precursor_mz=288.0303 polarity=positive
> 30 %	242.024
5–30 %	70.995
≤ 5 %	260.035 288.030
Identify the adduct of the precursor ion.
[M+H]+
Candidate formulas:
C8H14ClNO6S (0.0 ppm), C12H8F3NO2S (+0.8 ppm), C10H11ClN3O3P (+1.3 ppm), C8H10N5O3PS (-4.1 ppm); 22 CHNOPSFCl formulas within 5 ppm
Proposed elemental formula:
C12H8F3NO2S
Looking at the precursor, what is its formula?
C12H9F3NO2S+
Annotation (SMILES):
O=C(O)Cc1csc(-c2cccc(C(F)(F)F)c2)n1
Instrument:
Orbitrap ID-X
Collision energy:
NCE 30%
